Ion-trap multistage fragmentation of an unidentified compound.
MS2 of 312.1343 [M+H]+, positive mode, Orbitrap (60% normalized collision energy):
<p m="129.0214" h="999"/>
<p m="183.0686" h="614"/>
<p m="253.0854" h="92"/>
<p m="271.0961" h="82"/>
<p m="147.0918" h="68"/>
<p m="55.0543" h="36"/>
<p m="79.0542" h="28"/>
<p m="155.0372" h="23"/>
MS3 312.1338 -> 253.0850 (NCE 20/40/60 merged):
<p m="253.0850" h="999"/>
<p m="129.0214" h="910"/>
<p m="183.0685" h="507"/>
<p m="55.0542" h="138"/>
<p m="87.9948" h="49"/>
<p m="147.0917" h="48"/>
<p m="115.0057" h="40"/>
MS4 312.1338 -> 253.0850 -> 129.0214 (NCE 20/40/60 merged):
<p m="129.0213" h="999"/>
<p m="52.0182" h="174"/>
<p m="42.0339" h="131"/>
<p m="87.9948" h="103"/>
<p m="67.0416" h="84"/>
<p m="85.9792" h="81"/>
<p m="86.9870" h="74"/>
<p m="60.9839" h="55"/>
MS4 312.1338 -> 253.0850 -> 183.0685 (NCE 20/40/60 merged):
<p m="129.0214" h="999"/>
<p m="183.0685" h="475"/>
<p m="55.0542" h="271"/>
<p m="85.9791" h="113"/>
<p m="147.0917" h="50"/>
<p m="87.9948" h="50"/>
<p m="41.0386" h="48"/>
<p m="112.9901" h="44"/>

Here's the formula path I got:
C12H19ClN7O+ -(CH5N3)-> C11H14ClN4O+
Question: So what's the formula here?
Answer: C12H18ClN7O
Question: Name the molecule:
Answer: n,n-hexamethyleneamiloride
Question: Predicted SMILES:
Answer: NC(N)=NC(=O)c1nc(Cl)c(N2CCCCCC2)nc1N
